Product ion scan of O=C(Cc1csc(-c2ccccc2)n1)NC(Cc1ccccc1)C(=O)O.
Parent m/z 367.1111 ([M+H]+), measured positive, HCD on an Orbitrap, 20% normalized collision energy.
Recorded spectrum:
# Ion m/z	RA
367.1106	959
349.1000	23
321.1053	999
220.0424	408
202.0319	372
174.0372	271
166.0861	53
120.0805	140
